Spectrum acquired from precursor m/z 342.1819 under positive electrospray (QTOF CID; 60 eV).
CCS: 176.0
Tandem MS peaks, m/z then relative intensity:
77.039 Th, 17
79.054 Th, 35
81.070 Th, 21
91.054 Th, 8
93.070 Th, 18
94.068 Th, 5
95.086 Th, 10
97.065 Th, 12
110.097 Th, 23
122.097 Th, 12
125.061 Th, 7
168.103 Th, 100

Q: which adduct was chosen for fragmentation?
[M+H]+
Exact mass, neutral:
341.1739
m/z 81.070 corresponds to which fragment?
C6H9+
Motif-indicating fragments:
91.054 = benzyl/tropylium, 77.039 = phenyl
Give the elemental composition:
C19H23N3O3
functional_groups:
carboxylic acid; tertiary amine; benzene ring; pyrrolidine
Putative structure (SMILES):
O=C(O)C12CCCC1CN(Cc1nc(CCc3ccccc3)no1)C2
Name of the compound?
(3aS,6aR)-2-{[3-(2-phenylethyl)-1,2,4-oxadiazol-5-yl]methyl}-octahydrocyclopenta[c]pyrrole-3a-carboxylic acid
